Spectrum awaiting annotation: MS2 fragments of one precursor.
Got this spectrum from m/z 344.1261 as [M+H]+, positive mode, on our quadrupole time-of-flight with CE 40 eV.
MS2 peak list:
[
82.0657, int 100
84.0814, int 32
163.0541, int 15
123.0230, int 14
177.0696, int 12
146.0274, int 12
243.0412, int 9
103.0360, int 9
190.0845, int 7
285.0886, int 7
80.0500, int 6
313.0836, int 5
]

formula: C12H20F3N3O3S
smiles: N(C(=O)C1CCN(S(=O)(=O)NC)CC1)C(C1CC1)C(F)(F)F
